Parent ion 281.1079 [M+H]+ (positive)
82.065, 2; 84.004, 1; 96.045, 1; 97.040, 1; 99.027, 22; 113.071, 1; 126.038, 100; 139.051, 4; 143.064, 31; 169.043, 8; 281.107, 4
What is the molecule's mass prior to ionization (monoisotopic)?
280.0994
Formula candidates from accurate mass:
C10H21N2O3PS (-1.5 ppm), C13H22Cl2O2 (+3.3 ppm), C12H16N4O2S (+4.4 ppm), C6H16ClF3N6O (-7.1 ppm), C7H17ClN8S (+7.4 ppm); 33 CHNOPSFCl formulas within 10 ppm
Neutral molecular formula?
C12H16N4O2S
Annotated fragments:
169.043 C7H9N2OS+; 143.064 C6H11N2S+; 126.038 C6H8NS+
Tentative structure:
CCc1cnc(CNC(=O)Nc2c(C)noc2C)s1
MS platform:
Bruker timsTOF Pro 2
CE:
20/40/60 eV combined
